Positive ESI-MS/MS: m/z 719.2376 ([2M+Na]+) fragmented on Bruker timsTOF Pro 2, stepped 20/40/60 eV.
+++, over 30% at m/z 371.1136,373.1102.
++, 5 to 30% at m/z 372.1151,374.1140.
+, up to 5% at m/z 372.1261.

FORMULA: C18H21ClN2O3
